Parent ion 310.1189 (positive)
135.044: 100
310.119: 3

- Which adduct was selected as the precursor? [M+H]+
- Formula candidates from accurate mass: C17H15N3O3 (+0.9 ppm), C12H18F3N3OS (-2.1 ppm), C11H21Cl2N5O (-2.2 ppm), C13H19F3NO2P (+3.5 ppm); 19 CHNOPSFCl formulas within 5 ppm
- Formula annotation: C17H15N3O3
- Compute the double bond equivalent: 12
- What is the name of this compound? N-[(2H-1,3-BENZODIOXOL-5-YL)METHYL]-6-METHYLIMIDAZO[1,2-A]PYRIDINE-2-CARBOXAMIDE
- SMILES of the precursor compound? Cc1ccc2nc(C(=O)NCc3ccc4c(c3)OCO4)cn2c1
- MS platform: Orbitrap ID-X
- Which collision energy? NCE 20%
